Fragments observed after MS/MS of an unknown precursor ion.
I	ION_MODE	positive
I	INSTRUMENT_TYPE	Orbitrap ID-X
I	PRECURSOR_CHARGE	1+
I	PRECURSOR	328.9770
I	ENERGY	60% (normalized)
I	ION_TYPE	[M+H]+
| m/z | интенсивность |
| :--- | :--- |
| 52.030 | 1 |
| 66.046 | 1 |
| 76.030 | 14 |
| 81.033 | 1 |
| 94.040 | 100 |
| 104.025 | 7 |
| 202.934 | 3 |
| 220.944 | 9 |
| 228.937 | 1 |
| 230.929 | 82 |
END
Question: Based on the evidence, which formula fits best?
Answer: C11H9IN2O2
Question: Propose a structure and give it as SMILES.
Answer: c1(NC(=O)c2ccccc2I)cc(C)on1
